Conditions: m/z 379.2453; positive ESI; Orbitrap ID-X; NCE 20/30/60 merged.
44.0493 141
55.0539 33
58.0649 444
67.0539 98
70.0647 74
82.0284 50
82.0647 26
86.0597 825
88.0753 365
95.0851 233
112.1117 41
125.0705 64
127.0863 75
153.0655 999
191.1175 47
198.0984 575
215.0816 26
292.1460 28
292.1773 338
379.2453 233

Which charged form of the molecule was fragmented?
[M+H]+
Neutral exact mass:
378.2379
What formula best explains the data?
C18H30N6O3
Q: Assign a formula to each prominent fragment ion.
198.0984 C7H12N5O2+, 153.0655 C7H9N2O2+, 86.0597 C4H8NO+
Ring/double-bond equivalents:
7
Tentative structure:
CN(C)C(=O)Cn1cc(C(=O)NCC2(N3CCOCC3)CCCCC2)nn1
